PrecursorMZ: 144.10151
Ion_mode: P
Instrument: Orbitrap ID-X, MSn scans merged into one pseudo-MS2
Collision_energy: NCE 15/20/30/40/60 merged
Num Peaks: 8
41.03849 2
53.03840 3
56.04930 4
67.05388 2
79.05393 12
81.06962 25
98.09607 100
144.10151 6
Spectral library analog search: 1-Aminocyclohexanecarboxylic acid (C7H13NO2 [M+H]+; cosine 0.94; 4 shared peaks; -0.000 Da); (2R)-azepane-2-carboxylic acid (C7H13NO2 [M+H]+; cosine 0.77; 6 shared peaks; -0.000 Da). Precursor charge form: [M+H]+. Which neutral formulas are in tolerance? C7H13NO2 (-2.8 ppm). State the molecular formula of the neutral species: C7H13NO2. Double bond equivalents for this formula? 2. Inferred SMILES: O=C(O)C(N)C1CCCC1. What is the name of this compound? Cyclopentylglycine.
